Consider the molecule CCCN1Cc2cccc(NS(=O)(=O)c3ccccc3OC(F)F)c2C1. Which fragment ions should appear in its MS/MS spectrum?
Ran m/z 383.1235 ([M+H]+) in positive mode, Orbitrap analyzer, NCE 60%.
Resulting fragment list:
91.0544 27
106.0654 29
118.0655 43
119.0733 159
133.0765 999
147.0921 41
158.0719 34
176.1318 68
